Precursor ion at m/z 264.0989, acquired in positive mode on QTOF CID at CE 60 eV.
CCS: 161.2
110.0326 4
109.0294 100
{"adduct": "[M+H]+", "formula": "C12H13N3O4", "fragments": "109.0294 C6H5O2+", "smiles": "Cc1ccc(C(=O)NCCn2cnc(C(=O)O)c2)o1", "name": "1-{2-[(5-methylfuran-2-yl)formamido]ethyl}-1H-imidazole-4-carboxylic acid"}
